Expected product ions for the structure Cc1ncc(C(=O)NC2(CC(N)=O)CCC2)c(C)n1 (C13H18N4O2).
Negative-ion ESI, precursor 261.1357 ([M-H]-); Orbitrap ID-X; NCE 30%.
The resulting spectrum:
41.998 790 CNO-
58.030 283 C2H4NO-
107.062 243 C6H7N2-
150.068 999 C7H8N3O-
190.099 410 C10H12N3O-
202.099 354 C11H12N3O-
218.131 100 C12H16N3O-
261.137 161 C13H17N4O2-
